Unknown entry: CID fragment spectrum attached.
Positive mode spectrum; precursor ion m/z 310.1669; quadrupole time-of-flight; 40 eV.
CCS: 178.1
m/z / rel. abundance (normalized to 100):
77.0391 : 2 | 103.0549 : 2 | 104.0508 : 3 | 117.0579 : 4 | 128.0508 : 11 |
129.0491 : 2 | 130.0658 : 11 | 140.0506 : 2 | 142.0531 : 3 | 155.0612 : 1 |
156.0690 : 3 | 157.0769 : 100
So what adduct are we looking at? [M+H]+. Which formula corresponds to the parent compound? C17H19N5O. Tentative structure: OC1CC(NCc2cnn(-c3ccccc3)c2)C1n1cccn1.
